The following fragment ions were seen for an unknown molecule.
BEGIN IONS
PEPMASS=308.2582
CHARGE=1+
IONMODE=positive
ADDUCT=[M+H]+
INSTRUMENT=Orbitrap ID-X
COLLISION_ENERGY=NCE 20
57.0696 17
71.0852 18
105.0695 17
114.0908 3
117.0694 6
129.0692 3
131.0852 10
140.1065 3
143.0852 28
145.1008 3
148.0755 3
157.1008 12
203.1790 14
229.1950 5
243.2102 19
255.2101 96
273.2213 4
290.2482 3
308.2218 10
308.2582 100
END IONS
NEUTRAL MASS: 307.2511
PRECURSOR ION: C19H34NO2+
FRAGMENTS: 255.2101 C19H27+, 243.2102 C18H27+, 203.1790 C15H23+, 157.1008 C12H13+, 143.0852 C11H11+, 105.0695 C8H9+, 71.0852 C5H11+, 57.0696 C4H9+
DIAGNOSTIC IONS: 57.0696 = butyl cation
FORMULA: C19H33NO2
RDBE: 4
CLASS: Organonitrogen compounds / Amines
GROUPS: alcohol; primary amine; benzene ring; long alkyl chain
SMILES: c1cc(CCC(N)(CO)CO)ccc1CCCCCCCC
NAME: Fingolimod
